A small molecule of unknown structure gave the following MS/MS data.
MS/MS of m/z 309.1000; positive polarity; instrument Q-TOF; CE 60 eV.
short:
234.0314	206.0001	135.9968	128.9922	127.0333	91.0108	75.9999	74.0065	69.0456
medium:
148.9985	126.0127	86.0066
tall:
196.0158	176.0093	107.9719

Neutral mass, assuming [M+H]+: 309.1000 - 1.0073 = 308.0927 Da.
53 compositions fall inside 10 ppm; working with C11H15F3N4OS (+2.8 ppm; RDBE 5).
The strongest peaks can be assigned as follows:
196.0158 C5H5F3N3S+, loss of C6H11NO
176.0093 C5H4F2N3S+, loss of C6H12FNO
Give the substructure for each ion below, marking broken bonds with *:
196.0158 *CCN(*)c1nc(C(F)(F)F)ns1
Everything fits CC(C)CC1C(=O)NCCN1c1nc(C(F)(F)F)ns1, a C11H15F3N4OS molecule.
